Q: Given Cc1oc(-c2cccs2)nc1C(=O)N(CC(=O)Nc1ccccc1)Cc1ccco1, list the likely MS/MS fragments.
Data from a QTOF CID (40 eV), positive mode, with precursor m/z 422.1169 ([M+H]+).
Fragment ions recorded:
81.034	100	C5H5O+
192.012	40	C9H6NO2S+
221.039	7
194.009	3
CCS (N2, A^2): 198.0
